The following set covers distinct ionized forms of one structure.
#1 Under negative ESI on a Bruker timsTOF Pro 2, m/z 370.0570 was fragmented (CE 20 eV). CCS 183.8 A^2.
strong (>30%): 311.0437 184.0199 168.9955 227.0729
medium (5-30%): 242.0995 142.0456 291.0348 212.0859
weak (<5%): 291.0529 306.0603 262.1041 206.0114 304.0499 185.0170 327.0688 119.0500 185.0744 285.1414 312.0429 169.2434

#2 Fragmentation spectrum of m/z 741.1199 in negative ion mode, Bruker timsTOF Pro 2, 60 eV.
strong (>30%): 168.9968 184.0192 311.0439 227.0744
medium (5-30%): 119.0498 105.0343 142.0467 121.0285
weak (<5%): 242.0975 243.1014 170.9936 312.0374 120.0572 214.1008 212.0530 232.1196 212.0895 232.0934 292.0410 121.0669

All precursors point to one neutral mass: 371.0643 from 370.0570 as [M-H]-; 371.0636 from 741.1199 as [2M-H]-.
Which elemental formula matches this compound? C16H15F2NO5S. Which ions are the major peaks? from the [M-H]- precursor, 311.0437 C14H11F2NO3S-; 306.0603 C15H13FNO3S-; 142.0456 C7H6F2N-. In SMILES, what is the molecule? COc1ccc(CC(=O)O)cc1S(=O)(=O)N(C)c1ccc(F)c(F)c1.
